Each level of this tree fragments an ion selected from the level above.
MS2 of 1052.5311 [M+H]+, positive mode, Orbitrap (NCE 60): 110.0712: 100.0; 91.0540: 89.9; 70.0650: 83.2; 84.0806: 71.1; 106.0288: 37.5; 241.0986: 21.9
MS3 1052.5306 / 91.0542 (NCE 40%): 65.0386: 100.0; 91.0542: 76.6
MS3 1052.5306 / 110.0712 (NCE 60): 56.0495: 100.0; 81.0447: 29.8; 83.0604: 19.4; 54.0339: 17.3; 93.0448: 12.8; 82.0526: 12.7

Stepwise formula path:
C52H70N13O11+, minus C45H63N13O11 gives C7H7+
formula	C52H69N13O11
class	Amino acids, peptides, and analogues
smiles	CCC(C)C(NC(=O)C1CCCN1C(=O)C(Cc1cnc[nH]1)NC(=O)C(CCCCNC(=O)C(CCCN=C(N)N)NC(=O)OCc1ccccc1)NC(=O)C(Cc1ccc(O)cc1)NC(=O)c1cccnc1)C(=O)O
